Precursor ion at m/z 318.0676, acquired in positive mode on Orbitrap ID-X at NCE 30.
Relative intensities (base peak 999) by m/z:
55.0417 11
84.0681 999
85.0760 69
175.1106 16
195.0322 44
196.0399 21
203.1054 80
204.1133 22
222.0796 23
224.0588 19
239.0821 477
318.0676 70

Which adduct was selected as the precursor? [M+H]+
What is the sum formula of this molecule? C12H16ClN3O3S
What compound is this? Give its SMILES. c1(C)c(OCC2=NCCN2)ccc(Cl)c1NS(C)(=O)=O
Exam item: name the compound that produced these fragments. Dabuzalgron
